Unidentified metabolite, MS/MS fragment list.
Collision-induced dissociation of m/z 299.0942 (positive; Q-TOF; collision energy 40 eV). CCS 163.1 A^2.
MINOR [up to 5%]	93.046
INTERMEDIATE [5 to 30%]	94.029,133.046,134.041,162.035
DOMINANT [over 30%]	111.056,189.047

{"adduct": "[M+H]+", "precursor_ion": "C15H12FN4O2+", "fragments": "189.047 C10H6FN2O+; 94.029 C5H4NO+", "formula": "C15H11FN4O2", "smiles": "O=C(Nc1ncccc1O)c1c[nH]nc1-c1ccccc1F"}
